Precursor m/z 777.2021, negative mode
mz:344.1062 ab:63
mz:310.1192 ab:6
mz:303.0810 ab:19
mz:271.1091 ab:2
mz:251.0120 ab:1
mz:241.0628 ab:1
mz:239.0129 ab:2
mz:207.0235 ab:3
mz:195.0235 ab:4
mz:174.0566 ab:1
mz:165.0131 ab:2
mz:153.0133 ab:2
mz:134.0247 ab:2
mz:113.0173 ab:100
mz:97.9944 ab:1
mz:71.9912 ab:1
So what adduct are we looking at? [2M-H]-
Neutral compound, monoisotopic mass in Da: 389.1045
Determine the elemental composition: C18H19N3O5S
Product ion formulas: 195.0235 C8H7N2O2S-, 113.0173 C4H5N2S-
Substructure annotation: carboxylic acid; amide; lactam; benzene ring; thiazole
Compound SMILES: CCOc1ccccc1N1CC(C(=O)NCc2nc(C(=O)O)cs2)CC1=O
Annotated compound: 2-({[1-(2-ethoxyphenyl)-5-oxopyrrolidin-3-yl]formamido}methyl)-1,3-thiazole-4-carboxylic acid
MS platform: Bruker timsTOF Pro 2
Collision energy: 60 eV
Collision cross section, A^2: 264.4
